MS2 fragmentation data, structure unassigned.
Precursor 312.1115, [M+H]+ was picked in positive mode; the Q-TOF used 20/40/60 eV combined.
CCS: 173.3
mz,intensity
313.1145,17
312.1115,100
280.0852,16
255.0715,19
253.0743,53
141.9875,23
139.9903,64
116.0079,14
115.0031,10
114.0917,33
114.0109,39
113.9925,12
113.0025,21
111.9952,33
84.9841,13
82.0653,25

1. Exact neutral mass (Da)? 311.1037
2. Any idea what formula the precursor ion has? C14H19ClN3O3+
3. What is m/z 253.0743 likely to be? C12H14ClN2O2+
4. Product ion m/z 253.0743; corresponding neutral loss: C2H5NO
5. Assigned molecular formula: C14H18ClN3O3
6. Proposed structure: C(=O)(c1ccncc1Cl)N1CCCC1(COC)C(=O)NC
